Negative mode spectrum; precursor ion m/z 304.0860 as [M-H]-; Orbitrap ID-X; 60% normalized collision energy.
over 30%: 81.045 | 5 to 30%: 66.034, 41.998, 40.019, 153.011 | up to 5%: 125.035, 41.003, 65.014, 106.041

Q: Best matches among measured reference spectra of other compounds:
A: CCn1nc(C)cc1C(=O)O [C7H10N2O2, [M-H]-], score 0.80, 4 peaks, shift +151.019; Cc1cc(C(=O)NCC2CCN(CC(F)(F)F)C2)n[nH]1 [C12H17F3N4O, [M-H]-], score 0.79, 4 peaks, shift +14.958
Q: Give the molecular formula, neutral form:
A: C15H16ClN3O2
Q: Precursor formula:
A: C15H15ClN3O2-
Q: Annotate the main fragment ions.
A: 81.045 C4H5N2-, 66.034 C4H4N-, 41.998 CNO-
Q: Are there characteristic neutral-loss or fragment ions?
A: 41.998 = cyanate
Q: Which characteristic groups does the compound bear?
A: amide, benzene ring, morpholine, pyrazole, aryl chloride
Q: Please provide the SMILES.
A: c1c(C(=O)N2CCOC(c3ccc(Cl)cc3)C2)n[nH]c1C
